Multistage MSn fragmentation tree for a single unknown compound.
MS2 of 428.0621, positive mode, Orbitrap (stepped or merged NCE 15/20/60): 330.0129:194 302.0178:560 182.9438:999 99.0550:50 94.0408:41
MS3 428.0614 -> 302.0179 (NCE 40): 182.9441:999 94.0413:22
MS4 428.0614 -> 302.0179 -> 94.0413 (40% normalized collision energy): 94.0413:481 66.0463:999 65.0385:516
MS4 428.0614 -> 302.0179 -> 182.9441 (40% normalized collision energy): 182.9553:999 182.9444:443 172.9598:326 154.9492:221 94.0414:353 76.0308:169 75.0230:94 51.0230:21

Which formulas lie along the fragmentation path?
C20H19BrN3O3+ -(C5H6N2O2)-> C15H13BrNO+ -(C8H9N)-> C7H4BrO+
Which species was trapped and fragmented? [M+H]+. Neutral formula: C20H18BrN3O3. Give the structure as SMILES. O=C(Nc1cc(C)on1)C(Cc1ccccc1)NC(=O)c1ccccc1Br.
